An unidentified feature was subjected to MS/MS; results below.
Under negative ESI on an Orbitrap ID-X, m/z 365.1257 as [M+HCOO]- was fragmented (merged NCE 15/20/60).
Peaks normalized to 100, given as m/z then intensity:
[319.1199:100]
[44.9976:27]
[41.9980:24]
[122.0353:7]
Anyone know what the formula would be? C18H16N4O2. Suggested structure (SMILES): O=C(NCCNC(=O)c1cnccn1)c1ccc2ccccc2c1.
